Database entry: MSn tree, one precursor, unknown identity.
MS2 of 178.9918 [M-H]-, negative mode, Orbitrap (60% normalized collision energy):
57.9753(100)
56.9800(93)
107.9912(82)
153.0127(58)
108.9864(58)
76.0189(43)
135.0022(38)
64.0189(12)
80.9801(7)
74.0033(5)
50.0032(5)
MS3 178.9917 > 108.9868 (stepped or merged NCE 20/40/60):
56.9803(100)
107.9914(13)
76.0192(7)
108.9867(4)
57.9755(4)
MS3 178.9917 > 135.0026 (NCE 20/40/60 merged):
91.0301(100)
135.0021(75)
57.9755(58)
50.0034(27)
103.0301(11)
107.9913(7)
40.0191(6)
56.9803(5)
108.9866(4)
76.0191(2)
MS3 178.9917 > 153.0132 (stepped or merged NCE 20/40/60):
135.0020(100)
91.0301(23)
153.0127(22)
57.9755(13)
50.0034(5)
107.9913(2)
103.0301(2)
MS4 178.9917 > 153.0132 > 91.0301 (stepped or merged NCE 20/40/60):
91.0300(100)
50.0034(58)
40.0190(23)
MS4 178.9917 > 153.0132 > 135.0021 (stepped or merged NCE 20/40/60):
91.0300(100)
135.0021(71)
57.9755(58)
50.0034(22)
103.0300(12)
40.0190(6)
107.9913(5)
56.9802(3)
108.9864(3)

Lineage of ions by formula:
C7H3N2O2S- -(CO2)-> C6H3N2S-
formula	C7H4N2O2S
smiles	c12ccc(C(=O)O)cc1nsn2
